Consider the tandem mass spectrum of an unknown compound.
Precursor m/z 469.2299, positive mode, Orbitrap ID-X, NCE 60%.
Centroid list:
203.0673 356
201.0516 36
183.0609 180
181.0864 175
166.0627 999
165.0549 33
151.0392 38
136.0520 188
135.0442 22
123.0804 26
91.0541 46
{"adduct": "[M+H]+", "formula": "C27H30F2N2O3", "smiles": "c1(C(c2ccc(F)cc2)N2CCN(Cc3ccc(OC)c(OC)c3OC)CC2)ccc(F)cc1", "name": "lomerizine"}
